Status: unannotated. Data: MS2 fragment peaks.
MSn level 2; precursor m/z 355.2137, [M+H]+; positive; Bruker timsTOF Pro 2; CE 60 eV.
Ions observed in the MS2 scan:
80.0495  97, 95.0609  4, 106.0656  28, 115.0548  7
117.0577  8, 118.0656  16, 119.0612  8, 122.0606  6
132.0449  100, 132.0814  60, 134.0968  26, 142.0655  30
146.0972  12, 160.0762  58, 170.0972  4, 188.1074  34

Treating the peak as [M+H]+ leaves a neutral of 355.2137 - 1.0073 = 354.2064 Da.
38 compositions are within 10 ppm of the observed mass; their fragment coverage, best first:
C20H26N4O2 +2.4 ppm, 100%
C13H23FN10O +6.7 ppm, 100%
C17H30N4O2S -7.1 ppm, 99%
Tie-break: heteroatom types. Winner C20H26N4O2 (+2.4 ppm, RDBE 10); runner-up C13H23FN10O needs more element kinds.
Peak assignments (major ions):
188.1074 C12H14NO+, loss of C8H13N3O
160.0762 C10H10NO+, loss of C10H17N3O
142.0655 C10H8N+, loss of C10H19N3O2
132.0814 C9H10N+, loss of C11H17N3O2
132.0449 C8H6NO+, loss of C12H21N3O
106.0656 C7H8N+, loss of C13H19N3O2
80.0495 C5H6N+, loss of C15H21N3O2
For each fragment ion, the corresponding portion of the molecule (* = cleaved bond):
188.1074 *CCC(=O)N1CCCc2ccccc21
160.0762 *C(=O)N1CCCc2ccccc21
132.0814 *N1CCCc2ccccc21
Compound: 3-[(4R)-2-(1H-imidazol-2-yl)-4-methoxypyrrolidin-1-yl]-1-(1,2,3,4-tetrahydroquinolin-1-yl)propan-1-one. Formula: C20H26N4O2. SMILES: COC1CC(c2ncc[nH]2)N(CCC(=O)N2CCCc3ccccc32)C1.
